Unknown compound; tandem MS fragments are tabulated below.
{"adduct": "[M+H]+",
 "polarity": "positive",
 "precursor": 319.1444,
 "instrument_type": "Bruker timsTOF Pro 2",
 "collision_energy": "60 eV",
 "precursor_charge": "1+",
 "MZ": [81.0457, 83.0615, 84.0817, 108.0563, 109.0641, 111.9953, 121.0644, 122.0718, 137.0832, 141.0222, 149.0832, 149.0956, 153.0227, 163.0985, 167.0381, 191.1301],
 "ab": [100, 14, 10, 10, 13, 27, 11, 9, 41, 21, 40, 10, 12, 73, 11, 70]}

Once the [M+H]+ adduct is accounted for, M = 319.1444 - 1.0073 = 318.1371 Da.
The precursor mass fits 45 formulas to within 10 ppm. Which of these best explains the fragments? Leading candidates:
C10H16F2N8O2 +2.2 ppm, 100%
C12H22N4O4S +3.0 ppm, 100%
C15H19ClN6 +3.6 ppm, 100%
Result: C15H19ClN6 (+3.6 ppm, RDBE 9). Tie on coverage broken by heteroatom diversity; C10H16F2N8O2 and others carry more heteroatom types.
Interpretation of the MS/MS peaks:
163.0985 C8H11N4+, loss of C7H9ClN2
141.0222 C6H6ClN2+, loss of C9H14N4
111.9953 C5H3ClN+, loss of C10H17N5
109.0641 C5H7N3+, loss of C10H13ClN3
81.0457 C4H5N2+, loss of C11H15ClN4
Proposed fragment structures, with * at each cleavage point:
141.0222 *CNc1ncccc1Cl
111.9953 *c1ncccc1Cl
109.0641 *c1cc(NC)ncn1
81.0457 *c1cc(*)ncn1
Best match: CNc1cc(N2CCCC2CNc2ncccc2Cl)ncn1 [C15H19ClN6]
